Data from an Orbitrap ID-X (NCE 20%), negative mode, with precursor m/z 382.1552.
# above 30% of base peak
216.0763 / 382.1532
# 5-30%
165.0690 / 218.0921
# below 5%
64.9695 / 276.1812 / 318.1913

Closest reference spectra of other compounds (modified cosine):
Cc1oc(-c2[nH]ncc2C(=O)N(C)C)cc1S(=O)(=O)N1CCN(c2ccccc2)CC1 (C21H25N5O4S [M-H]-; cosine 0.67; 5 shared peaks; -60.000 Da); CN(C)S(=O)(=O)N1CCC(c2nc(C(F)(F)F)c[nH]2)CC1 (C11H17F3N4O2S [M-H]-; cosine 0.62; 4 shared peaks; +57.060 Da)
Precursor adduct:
[M-H]-
Based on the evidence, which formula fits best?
C16H25N5O4S
What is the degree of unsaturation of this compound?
7
Structure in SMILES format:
Cc1oc(-c2[nH]ncc2C(=O)N(C)C)cc1S(=O)(=O)NCCCN(C)C
Name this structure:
5-(4-{[3-(DIMETHYLAMINO)PROPYL]SULFAMOYL}-5-METHYLFURAN-2-YL)-N,N-DIMETHYL-1H-PYRAZOLE-4-CARBOXAMIDE
